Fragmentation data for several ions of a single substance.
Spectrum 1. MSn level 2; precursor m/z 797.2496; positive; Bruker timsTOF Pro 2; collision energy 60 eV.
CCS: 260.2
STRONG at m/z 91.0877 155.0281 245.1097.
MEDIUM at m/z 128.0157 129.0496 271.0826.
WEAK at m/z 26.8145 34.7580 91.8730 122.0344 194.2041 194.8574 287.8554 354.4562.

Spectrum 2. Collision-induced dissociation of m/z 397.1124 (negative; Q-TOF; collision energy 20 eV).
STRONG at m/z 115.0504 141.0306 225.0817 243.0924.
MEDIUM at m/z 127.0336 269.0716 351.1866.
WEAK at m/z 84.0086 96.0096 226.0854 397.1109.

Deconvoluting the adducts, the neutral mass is 398.1212 from 797.2496 as [2M+H]+; 398.1197 from 397.1124 as [M-H]-.
Based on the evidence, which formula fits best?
C15H22N6O3S2
Fragment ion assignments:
from the [M-H]- precursor, 243.0924 C9H15N4O2S-; 225.0817 C9H13N4OS-; 141.0306 C5H5N2O3-; 127.0336 C5H7N2S-; 115.0504 C4H7N2O2-
Structure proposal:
Cc1nc(NC(=O)NCC(O)CNC(=O)Nc2nc(C)c(C)s2)sc1C
What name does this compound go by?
3-(4,5-dimethyl-1,3-thiazol-2-yl)-1-(3-{[(4,5-dimethyl-1,3-thiazol-2-yl)carbamoyl]amino}-2-hydroxypropyl)urea
